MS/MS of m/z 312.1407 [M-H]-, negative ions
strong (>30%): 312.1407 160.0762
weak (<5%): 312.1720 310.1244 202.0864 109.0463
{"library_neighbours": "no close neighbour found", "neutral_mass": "313.1478", "candidate_formulas": "C19H20FNO2 (+0.5 ppm), C12H20FN7S (-1.6 ppm), C17H19F4N (+8.3 ppm), C9H24ClN7OS (+9.0 ppm), C11H21F2N3O5 (+9.7 ppm); 31 CHNOPSFCl formulas within 10 ppm", "formula": "C19H20FNO2", "precursor_ion": "C19H19FNO2-", "fragments": "160.0762 C10H10NO-", "smiles": "O=C(NC(CO)Cc1ccc(F)cc1)C1(c2ccccc2)CC1", "name": "N-[1-(4-fluorophenyl)-3-hydroxypropan-2-yl]-1-phenylcyclopropane-1-carboxamide", "instrument": "Bruker timsTOF Pro 2", "collision_energy": "stepped 20/40/60 eV", "ccs": "174.5"}
